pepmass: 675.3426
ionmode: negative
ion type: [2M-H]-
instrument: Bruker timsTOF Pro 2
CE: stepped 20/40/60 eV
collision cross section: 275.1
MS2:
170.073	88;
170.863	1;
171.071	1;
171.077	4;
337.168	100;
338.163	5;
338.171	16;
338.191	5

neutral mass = 338.1743
formula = C19H22N4O2
fragments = 337.168 C19H21N4O2-, 170.073 C10H8N3-
rdbe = 11
groups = urea; benzene ring; pyrimidine
smiles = O=C(Nc1cnc(-c2ccccc2)nc1)NC1CCOC(C2CC2)C1
